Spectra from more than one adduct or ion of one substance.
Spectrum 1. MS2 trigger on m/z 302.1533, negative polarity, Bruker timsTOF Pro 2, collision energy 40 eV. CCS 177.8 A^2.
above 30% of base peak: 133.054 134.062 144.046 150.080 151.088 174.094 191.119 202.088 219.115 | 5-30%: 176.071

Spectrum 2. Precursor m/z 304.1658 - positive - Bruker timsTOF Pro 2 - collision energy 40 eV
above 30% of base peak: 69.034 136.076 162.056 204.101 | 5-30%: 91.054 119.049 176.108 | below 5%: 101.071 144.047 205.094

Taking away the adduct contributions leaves 303.1606 from 302.1533 as [M-H]-, 303.1585 from 304.1658 as [M+H]+.
Formula	C16H21N3O3
Fragments	from the [M-H]- precursor, 202.088 C12H12NO2-; 174.094 C11H12NO-; 151.088 C8H11N2O-; 134.062 C8H8NO-; 133.054 C8H7NO-
Smiles	CCC1Oc2cc(C(C)NC(=O)NC3CC3)ccc2NC1=O
